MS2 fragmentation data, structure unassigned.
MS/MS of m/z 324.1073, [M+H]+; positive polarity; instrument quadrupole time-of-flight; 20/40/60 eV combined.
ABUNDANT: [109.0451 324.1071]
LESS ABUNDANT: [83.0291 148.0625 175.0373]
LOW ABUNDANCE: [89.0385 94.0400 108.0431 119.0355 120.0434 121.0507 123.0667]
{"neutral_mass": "323.0994", "precursor_ion": "C14H13F3N5O+", "fragments": "175.0373 C8H6F3O+; 121.0507 C5H5N4+", "formula": "C14H12F3N5O", "rdbe": "10", "groups": "aniline nitrogen; benzene ring; imidazole; pyrimidine; trifluoromethyl", "smiles": "c1ccc(OC(F)(F)F)c(CN(C)c2ncnc3nc[nH]c23)c1"}
